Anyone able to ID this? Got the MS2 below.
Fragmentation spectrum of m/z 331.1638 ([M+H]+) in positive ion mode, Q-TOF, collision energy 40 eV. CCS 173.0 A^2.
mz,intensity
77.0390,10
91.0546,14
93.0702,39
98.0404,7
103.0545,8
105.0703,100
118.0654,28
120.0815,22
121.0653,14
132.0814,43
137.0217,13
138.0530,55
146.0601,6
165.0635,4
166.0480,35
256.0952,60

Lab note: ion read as [M+H]+, so M = 331.1638 - 1.0073 = 330.1565 Da.
46 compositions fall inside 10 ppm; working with C16H21F3N2O2 (+3.1 ppm; RDBE 6).
So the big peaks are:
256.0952 C13H13F3NO+, loss of C3H9NO
166.0480 C6H7F3NO+, loss of C10H15NO
138.0530 C5H7F3N+, loss of C11H15NO2
105.0703 C8H9+, loss of C8H13F3N2O2
93.0702 C7H9+, loss of C9H13F3N2O2
Identified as CCOCc1ccccc1CNC(=O)C1CNCC1C(F)(F)F (molecular formula C16H21F3N2O2).
